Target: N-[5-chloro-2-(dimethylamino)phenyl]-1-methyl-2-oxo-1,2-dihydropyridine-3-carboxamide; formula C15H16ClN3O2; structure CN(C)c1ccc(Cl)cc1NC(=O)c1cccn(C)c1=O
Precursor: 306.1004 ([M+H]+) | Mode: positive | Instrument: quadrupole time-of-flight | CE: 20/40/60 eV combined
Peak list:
# Intense (over 30%)
136.040, 306.101
# Moderate (5 to 30%)
78.034, 122.061, 108.045
# Faint (up to 5%)
80.050
